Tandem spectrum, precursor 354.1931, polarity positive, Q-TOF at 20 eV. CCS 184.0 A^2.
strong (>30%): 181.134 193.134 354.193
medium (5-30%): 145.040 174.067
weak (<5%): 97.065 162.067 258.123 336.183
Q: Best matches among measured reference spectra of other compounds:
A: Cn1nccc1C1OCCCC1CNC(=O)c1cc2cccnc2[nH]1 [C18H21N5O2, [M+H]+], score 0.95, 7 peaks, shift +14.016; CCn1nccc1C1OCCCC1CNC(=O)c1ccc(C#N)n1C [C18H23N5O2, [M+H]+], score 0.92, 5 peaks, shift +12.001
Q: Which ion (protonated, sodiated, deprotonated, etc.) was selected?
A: [M+H]+
Q: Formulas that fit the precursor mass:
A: C19H23N5O2 (+1.8 ppm), C14H24ClN9 (+4.3 ppm), C13H28ClN5O4 (+8.0 ppm), C12H28N5O5P (+8.5 ppm); 35 CHNOPSFCl formulas within 10 ppm
Q: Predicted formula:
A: C19H23N5O2
Q: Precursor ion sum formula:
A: C19H24N5O2+
Q: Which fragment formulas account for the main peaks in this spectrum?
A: 193.134 C11H17N2O+; 181.134 C10H17N2O+; 174.067 C9H8N3O+; 145.040 C8H5N2O+; 97.065 C6H9O+
Q: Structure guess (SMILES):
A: CCn1nccc1C1OCCCC1CNC(=O)c1cc2cccnc2[nH]1
